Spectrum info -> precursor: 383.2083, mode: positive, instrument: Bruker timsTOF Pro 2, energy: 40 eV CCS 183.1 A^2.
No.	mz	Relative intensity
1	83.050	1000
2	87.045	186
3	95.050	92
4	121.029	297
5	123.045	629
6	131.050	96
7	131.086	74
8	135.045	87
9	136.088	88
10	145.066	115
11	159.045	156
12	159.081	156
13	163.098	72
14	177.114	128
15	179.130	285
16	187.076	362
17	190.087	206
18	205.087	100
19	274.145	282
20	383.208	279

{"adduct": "[M+H]+", "neutral_mass": "382.2005", "fragments": "274.145 C16H20NO3+, 190.087 C11H12NO2+, 187.076 C12H11O2+, 179.130 C9H15N4+, 123.045 C7H7O2+, 121.029 C7H5O2+, 87.045 C4H7O2+, 83.050 C5H7O+", "formula": "C21H26N4O3", "rdbe": "11", "groups": "amide; aniline nitrogen; benzene ring; piperazine; pyrimidine", "smiles": "c1cc(N2CCN(C(=O)c3ccccc3OCC3CCCO3)CC2)nc(C)n1"}
